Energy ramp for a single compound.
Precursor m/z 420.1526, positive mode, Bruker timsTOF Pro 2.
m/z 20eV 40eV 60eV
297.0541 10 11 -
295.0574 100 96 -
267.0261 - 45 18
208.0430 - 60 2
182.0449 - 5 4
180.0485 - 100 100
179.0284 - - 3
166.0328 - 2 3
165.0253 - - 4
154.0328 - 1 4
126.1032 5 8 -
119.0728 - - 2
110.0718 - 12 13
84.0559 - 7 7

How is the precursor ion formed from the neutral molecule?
[M+H]+
Which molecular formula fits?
C19H25N5O2S2
Identify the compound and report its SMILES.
CCn1c(SC(C)C(=O)Nc2ccnn2C(C)C)nc2sc(C)c(C)c2c1=O
